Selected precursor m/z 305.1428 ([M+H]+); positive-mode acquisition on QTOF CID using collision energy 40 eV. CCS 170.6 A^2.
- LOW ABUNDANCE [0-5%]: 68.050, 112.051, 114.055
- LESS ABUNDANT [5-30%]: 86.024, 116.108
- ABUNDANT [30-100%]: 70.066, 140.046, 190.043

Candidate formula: C12H18F2N4O3. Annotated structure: CCOC1CCN(C(=O)Nc2cc(OC(F)F)n(C)n2)C1.
